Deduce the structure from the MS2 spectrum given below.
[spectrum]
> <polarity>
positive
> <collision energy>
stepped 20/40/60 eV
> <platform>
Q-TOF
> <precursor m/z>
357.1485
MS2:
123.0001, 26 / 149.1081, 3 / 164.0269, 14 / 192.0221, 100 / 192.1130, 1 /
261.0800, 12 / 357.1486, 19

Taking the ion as [M+H]+, the neutral mass is 357.1485 - 1.0073 = 356.1412 Da.
Mass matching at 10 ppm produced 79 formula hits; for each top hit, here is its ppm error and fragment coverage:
C14H18F2N6O3 +1.1 ppm, 100%
C17H20N6OS -2.0 ppm, 100%
C19H21ClN4O +2.3 ppm, 100%
Fragment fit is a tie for C19H21ClN4O and C14H18F2N6O3. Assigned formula C19H21ClN4O (+2.3 ppm, RDBE 11).
Identify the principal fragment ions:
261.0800 C14H14ClN2O+, loss of C5H8N2
192.0221 C10H7ClNO+, loss of C9H15N3
164.0269 C9H7ClN+, loss of C10H15N3O
The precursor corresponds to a C19H21ClN4O species with structure Cc1n[nH]c(C)c1C1CCCN1C(=O)c1c(Cl)c2ccccc2n1C.
